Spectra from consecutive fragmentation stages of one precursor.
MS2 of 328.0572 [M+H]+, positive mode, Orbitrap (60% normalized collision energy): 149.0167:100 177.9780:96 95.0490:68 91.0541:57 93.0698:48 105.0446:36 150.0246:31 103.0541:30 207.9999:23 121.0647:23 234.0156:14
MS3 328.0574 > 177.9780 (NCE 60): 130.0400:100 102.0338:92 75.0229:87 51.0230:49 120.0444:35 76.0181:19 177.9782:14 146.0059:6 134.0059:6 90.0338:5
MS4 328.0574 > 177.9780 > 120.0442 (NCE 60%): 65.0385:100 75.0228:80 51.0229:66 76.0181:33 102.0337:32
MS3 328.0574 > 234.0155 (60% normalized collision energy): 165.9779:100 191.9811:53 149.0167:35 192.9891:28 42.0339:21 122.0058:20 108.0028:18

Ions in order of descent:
C16H14N3OS2+ -(C6H6O)-> C10H8N3S2+
formula	C16H13N3OS2
smiles	c1ccc(OCCSc2nnc3sc4ccccc4n23)cc1
